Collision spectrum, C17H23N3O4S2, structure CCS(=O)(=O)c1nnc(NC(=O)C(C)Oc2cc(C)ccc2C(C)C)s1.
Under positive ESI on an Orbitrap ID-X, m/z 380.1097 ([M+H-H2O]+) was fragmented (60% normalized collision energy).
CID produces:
m/z RelativeIntensity label
91.0538 100 C7H7+
44.0493 22 C2H6N+
92.0571 13
93.0605 2
65.0382 2
